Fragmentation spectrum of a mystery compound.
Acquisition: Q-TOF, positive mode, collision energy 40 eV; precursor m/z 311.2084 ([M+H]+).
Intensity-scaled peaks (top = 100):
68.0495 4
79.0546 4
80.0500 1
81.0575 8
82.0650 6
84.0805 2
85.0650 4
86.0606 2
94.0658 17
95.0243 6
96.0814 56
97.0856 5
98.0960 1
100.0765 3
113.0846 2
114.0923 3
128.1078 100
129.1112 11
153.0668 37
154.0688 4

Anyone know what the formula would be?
C15H26N4O3
Annotated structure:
COCCn1ccc(C(=O)N(C)CC2CC(OC)CN2C)n1
